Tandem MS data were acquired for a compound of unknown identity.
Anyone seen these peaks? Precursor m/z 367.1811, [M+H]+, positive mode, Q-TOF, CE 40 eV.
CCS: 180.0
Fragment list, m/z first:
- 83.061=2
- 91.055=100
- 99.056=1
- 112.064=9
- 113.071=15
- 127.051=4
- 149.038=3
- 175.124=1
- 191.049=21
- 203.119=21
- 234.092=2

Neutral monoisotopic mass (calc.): 366.1726
Peak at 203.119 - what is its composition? C12H15N2O+
Deduce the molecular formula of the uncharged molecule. C17H26N4O3S
Equivalents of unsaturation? 7
Substructures: tertiary amine, sulfonamide, urea, benzene ring, piperazine
Enter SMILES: CS(=O)(=O)N1CCN(C(=O)N2CCN(Cc3ccccc3)CC2)CC1
